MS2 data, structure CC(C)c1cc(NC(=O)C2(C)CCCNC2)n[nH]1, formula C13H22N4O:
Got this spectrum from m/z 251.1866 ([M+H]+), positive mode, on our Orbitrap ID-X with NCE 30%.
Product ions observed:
#Mass	Int.	label
98.096	71	C6H12N+
126.092	13	C7H12NO+
126.102	100	C6H12N3+
138.103	14	C7H12N3+
233.176	3	C13H21N4+
251.187	8	C13H23N4O+
